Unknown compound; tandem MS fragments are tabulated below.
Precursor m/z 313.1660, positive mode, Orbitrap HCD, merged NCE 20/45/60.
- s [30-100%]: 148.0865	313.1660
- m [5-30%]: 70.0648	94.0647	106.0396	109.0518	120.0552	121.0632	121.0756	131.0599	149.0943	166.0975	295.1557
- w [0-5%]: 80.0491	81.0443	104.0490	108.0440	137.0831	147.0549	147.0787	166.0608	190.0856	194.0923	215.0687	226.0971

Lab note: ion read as [M+H]+, so M = 313.1660 - 1.0073 = 312.1587 Da.
Candidates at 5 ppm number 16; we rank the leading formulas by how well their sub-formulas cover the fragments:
C17H20N4O2 +0.3 ppm, 96%
C14H21FN4O3 -3.3 ppm, 96%
C12H21ClN8 +3.1 ppm, 84%
C10H20N10S -1.9 ppm, 80%
Equal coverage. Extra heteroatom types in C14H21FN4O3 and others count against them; C17H20N4O2 stands (+0.3 ppm, RDBE 10).
Interpretation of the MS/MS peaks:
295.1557 C17H19N4O+, loss of water (H2O)
149.0943 C8H11N3+, loss of C9H10NO2
148.0865 C8H10N3+, loss of C9H11NO2
121.0632 C6H7N3+, loss of C11H14NO2
120.0552 C6H6N3+, loss of C11H15NO2
94.0647 C6H8N+, loss of C11H13N3O2
70.0648 C4H8N+, loss of C13H13N3O2; pyrrolinium (proline/pyrrolidine immonium)
Candidate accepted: CCOc1ccc(NC(=O)c2cncc(N3CCCC3)n2)cc1, C17H20N4O2.
